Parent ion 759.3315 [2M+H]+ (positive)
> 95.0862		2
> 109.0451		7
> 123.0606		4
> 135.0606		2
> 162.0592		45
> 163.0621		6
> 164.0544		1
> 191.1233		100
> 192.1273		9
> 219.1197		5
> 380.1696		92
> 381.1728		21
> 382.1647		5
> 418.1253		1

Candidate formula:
C20H26FNO3S
Precursor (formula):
C40H53F2N2O6S2+
Write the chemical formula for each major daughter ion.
191.1233 C13H16F+, 162.0592 C6H12NO2S+, 109.0451 C7H6F+
Which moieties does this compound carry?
amide; sulfone; benzene ring; pyrrolidine; aryl fluoride
Compound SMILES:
O=C(N1CC2CCS(=O)(=O)C2C1)C1(Cc2cccc(F)c2)CCCCC1
Instrument:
Bruker timsTOF Pro 2
Energy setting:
40 eV
Collision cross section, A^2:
253.5
